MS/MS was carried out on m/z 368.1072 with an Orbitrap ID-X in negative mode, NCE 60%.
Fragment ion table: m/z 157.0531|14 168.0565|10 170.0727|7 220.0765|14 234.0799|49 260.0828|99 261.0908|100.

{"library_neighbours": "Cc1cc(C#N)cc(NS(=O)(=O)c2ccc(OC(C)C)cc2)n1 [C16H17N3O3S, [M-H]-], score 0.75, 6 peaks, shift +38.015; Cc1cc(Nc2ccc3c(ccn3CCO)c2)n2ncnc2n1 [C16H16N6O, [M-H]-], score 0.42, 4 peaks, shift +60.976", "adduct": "[M-H]-", "formula": "C19H19N3O3S", "smiles": "c1(NS(=O)(=O)c2ccc(OCCC)cc2)cccc(-c2cccnc2)n1"}
